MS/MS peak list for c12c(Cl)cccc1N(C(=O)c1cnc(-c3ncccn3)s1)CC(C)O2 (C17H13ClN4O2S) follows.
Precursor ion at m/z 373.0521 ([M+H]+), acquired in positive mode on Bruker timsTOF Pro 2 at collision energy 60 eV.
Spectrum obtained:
79.030   0.147 [C4H3N2+], 98.999   0.087 [C5H4Cl+], 106.041   1.000, 123.002   0.139 [C5H3N2S+],
126.995   0.149 [C6H4ClO+], 136.009   0.422 [C6H4N2S+], 142.005   0.108 [C6H5ClNO+], 154.006   0.200,
162.012   0.598 [C7H4N3S+], 163.020   0.630, 190.007   0.150 [C8H4N3OS+], 303.012   0.093 [C13H8ClN4OS+]
CCS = 183.7
